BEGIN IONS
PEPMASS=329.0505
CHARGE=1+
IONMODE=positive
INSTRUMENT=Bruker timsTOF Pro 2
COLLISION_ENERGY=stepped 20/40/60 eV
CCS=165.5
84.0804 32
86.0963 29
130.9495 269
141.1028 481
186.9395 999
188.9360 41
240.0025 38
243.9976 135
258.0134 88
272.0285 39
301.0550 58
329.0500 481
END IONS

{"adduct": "[M+H]+", "neutral_mass": "328.0423", "precursor_ion": "C13H18BrN2O3+", "fragments": "186.9395 C6H4BrO2+; 141.1028 C7H13N2O+; 130.9495 C4H4Br+", "formula": "C13H17BrN2O3", "rdbe": "6", "groups": "amide, lactam, furan, aryl bromide", "smiles": "CCN1CCCN(C(=O)c2cc(C)c(Br)o2)CC1=O"}
